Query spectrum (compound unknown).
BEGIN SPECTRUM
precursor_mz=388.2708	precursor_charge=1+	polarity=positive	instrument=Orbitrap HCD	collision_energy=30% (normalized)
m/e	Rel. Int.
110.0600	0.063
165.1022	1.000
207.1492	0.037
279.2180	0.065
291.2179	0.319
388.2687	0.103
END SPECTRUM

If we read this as [M+H]+, the neutral should be 388.2708 - 1.0073 = 387.2635 Da.
The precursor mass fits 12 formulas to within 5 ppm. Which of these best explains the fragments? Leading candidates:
C21H33N5O2 +0.3 ppm, 100%
C16H34ClN9 +2.5 ppm, 96%
C19H38N3O3P -4.0 ppm, 100%
Fragment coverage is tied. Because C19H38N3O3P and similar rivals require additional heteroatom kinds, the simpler C21H33N5O2 is chosen (+0.3 ppm; RDBE 8).
Sub-formulas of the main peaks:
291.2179 C16H27N4O+, loss of C5H7NO
279.2180 C15H27N4O+, loss of C6H7NO
207.1492 C12H19N2O+, loss of C9H15N3O
165.1022 C9H13N2O+, loss of C12H21N3O
110.0600 C6H8NO+, loss of C15H26N4O
Parts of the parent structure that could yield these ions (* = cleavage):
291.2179 *CN1CCC(CNC(=O)c2cn(C)nc2C(C)(C)C)CC1
279.2180 *N1CCC(CNC(=O)c2cn(C)nc2C(C)(C)C)CC1
207.1492 *CC1CCN(Cc2nc(C)c(C)o2)CC1
165.1022 *C(=O)c1cn(C)nc1C(C)(C)C
ID: Cc1nc(CN2CCC(CNC(=O)c3cn(C)nc3C(C)(C)C)CC2)oc1C  FORMULA: C21H33N5O2
